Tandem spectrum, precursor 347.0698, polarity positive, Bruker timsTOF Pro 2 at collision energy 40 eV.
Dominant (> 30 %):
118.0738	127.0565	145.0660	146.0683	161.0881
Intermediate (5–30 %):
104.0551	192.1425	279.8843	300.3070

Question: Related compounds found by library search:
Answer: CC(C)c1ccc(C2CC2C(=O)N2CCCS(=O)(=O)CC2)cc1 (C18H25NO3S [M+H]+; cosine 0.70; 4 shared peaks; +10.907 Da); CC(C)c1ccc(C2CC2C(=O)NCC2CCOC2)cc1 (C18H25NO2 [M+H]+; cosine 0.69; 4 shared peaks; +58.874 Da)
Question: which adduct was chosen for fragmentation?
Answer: [M+H]+
Question: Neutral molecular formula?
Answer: C16H14N2O5S
Question: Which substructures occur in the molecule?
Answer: sulfone, benzene ring, furan
Question: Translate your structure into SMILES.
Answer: CS(=O)(=O)Cc1ccc(-c2nc(-c3ccc4c(c3)CCO4)no2)o1
